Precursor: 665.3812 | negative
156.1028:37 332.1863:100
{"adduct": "[2M-H]-", "formula": "C19H27NO4", "fragments": "332.1863 C19H26NO4-, 156.1028 C8H14NO2-", "smiles": "C(CC(=O)N1CCCCC1CCC(=O)O)Cc1ccc(OC)cc1", "name": "3-{1-[4-(4-methoxyphenyl)butanoyl]piperidin-2-yl}propanoic acid", "instrument": "Bruker timsTOF Pro 2", "collision_energy": "40 eV", "ccs": "256.6"}
